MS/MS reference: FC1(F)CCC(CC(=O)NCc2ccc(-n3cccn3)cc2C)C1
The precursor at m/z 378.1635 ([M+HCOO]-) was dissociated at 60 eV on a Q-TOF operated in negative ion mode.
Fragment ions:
s (over 30%) at m/z 122.0606.
m (5 to 30%) at m/z 142.0671 / 157.0764.
w (up to 5%) at m/z 94.0660 / 130.0662 / 184.0862.
